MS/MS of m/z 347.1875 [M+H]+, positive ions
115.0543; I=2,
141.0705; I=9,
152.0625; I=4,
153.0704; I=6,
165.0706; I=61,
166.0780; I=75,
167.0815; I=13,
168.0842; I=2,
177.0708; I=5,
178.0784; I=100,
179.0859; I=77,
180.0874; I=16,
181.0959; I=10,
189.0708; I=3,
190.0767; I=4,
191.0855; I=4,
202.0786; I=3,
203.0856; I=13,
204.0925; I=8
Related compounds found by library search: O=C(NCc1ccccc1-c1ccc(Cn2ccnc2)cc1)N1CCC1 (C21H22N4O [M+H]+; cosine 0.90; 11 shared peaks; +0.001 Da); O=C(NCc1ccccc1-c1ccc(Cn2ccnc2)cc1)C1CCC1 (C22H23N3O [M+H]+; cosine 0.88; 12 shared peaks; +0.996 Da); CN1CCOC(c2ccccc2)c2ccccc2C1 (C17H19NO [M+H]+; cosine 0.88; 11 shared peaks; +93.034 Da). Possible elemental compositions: C21H22N4O (+2.5 ppm), C20H27ClN2O (-2.8 ppm), C13H23F5N4O (+2.9 ppm), C19H32Cl2O (-8.1 ppm); 43 CHNOPSFCl formulas within 10 ppm. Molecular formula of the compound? C21H22N4O. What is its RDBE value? 13. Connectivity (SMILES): O=C(NCc1ccccc1-c1ccc(Cn2ccnc2)cc1)NC1CC1. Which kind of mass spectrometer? Bruker timsTOF Pro 2. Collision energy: 60 eV. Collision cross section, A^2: 181.7.
